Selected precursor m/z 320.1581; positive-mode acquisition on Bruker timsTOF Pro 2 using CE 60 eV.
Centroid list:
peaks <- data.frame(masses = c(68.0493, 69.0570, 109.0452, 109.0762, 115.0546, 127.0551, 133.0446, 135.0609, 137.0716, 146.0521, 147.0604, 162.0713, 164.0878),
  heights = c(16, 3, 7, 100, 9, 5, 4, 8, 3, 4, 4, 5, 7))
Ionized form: [M+H]+. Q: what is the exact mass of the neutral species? 319.1496. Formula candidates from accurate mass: C16H24ClF2NO (-2.0 ppm), C12H25N5OS2 (+2.4 ppm), C17H19F2N3O (+3.8 ppm); 30 CHNOPSFCl formulas within 10 ppm. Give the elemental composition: C17H19F2N3O. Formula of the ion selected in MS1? C17H20F2N3O+. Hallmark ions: 109.0452 = fluorobenzyl. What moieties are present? amide, benzene ring, pyrrolidine, pyrazole, aryl fluoride. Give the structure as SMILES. Cc1n[nH]c(C)c1CC(=O)N1CCC(F)(c2ccccc2F)C1.
